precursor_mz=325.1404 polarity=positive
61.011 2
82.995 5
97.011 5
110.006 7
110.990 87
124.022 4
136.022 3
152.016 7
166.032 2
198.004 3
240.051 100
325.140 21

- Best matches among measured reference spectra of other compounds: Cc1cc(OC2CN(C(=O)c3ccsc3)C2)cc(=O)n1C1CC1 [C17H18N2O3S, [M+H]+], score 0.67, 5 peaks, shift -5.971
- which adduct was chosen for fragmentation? [M+H]+
- Which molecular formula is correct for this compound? C16H24N2OS2
- Neutral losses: C5H11N (piperidine) to 240.051
- Structure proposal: O=C(c1cccs1)N1CCCSCC1CN1CCCCC1
- Instrument: Orbitrap ID-X, MSn scans merged into one pseudo-MS2
- Which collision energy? NCE 20/30/40/60 merged
